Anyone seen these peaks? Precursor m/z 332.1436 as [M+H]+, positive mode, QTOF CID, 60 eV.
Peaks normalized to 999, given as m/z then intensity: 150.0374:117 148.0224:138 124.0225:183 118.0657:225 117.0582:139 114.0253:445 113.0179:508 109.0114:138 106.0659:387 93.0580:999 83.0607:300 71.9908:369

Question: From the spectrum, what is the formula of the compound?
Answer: C17H21N3O2S
Question: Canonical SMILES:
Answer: CC(OCC1CC1)C(=O)Nc1ccccc1Sc1nccn1C
